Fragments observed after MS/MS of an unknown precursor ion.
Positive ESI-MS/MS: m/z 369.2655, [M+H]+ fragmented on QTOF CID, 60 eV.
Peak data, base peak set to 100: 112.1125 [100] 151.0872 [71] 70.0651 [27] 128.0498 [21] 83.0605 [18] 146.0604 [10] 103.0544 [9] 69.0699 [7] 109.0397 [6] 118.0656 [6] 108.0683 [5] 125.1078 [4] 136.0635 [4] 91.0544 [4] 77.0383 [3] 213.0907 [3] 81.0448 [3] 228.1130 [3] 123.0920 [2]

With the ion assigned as [M+H]+, the free molecule has mass 369.2655 - 1.0073 = 368.2582.
Candidate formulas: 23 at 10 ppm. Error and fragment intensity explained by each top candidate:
C19H33FN4O2 -1.4 ppm, 88%
C22H32N4O +1.7 ppm, 100%
C20H37N2O2P -2.8 ppm, 88%
C19H36N4OS -7.5 ppm, 88%
C22H32N4O explains the most fragment signal, so it is taken as the formula (+1.7 ppm, 9 rings plus double bonds).
Explained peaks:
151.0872 C8H11N2O+, loss of C14H22N2
146.0604 C9H8NO+, loss of C13H25N3
128.0498 C9H6N+, loss of C13H27N3O
112.1125 C7H14N+, loss of C15H19N3O
103.0544 C8H7+, loss of C14H26N4O
83.0605 C4H7N2+, loss of C18H26N2O
70.0651 C4H8N+, loss of C18H25N3O
Interpreted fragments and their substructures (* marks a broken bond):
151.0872 *C(=O)c1cc(C(C)C)nn1C
146.0604 *CCc1cccc(NC(*)=O)c1
112.1125 *CN1CCC(C)CC1
103.0544 *CCc1cccc(*)c1
Which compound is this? 1-methyl-N-{3-[2-(4-methylpiperidin-1-yl)ethyl]phenyl}-3-(propan-2-yl)-1H-pyrazole-5-carboxamide, C22H32N4O, SMILES CC1CCN(CCc2cccc(NC(=O)c3cc(C(C)C)nn3C)c2)CC1.
